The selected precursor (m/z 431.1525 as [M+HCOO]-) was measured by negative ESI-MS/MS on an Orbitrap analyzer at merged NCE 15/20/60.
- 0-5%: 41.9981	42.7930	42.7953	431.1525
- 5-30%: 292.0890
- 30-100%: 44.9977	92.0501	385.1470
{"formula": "C23H19FN4O", "groups": "amide, benzene ring, pyridine, pyrazole, aryl fluoride", "smiles": "O=C(Cc1cccnc1)NCc1cn(-c2ccccc2)nc1-c1ccc(F)cc1"}
